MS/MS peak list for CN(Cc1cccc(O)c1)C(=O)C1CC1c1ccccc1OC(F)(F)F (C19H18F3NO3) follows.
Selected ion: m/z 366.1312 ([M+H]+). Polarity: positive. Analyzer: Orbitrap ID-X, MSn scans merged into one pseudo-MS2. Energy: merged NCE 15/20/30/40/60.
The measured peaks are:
M/Z | rel_int | ion
---: | ---: | ---:
51.0229 | 6 | C4H3+
55.0178 | 2 | C3H3O+
77.0384 | 6 | C6H5+
79.0539 | 13 | C6H7+
95.0489 | 12 | C6H7O+
107.0488 | 100 | C7H7O+
115.0540 | 6 | C9H7+
229.0471 | 5 | C11H8F3O2+
366.1305 | 42 | C19H19F3NO3+
